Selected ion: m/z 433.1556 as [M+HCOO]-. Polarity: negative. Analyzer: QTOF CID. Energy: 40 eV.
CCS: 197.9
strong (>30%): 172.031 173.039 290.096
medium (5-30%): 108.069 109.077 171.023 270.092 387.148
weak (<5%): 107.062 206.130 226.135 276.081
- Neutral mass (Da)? 388.1569
- What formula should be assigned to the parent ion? C20H25N4O5S-
- List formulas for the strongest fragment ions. 387.148 C19H23N4O3S-, 290.096 C14H16N3O2S-, 276.081 C13H14N3O2S-, 173.039 C6H9N2O2S-, 172.031 C6H8N2O2S-, 171.023 C6H7N2O2S-, 109.077 C6H9N2-, 108.069 C6H8N2-
- Formula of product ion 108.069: C6H8N2-
- What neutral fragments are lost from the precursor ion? CH2O2 (formic acid from the adduct) to 387.148
- Which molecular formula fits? C19H24N4O3S
- Determine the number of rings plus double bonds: 10
- Which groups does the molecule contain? amide, aniline nitrogen, sulfonamide, benzene ring, pyrazole
- Assigned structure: Cc1nn(CC(=O)NCC2CC2)c(C)c1S(=O)(=O)N1CCc2ccccc21
